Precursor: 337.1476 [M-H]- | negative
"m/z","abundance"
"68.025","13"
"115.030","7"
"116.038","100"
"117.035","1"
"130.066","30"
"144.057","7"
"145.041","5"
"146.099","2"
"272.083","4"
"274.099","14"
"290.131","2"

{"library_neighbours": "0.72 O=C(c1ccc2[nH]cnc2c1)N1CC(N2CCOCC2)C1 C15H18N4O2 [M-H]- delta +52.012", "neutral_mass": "338.1543", "formula": "C19H19FN4O", "fragments": "144.057 C8H6N3-, 130.066 C9H8N-, 68.025 C2H2N3-", "smiles": "CC(C)(CNC(=O)c1ccc(-n2cnnc2)cc1)c1ccccc1F", "instrument": "Bruker timsTOF Pro 2", "collision_energy": "60 eV", "ccs": "188.1"}
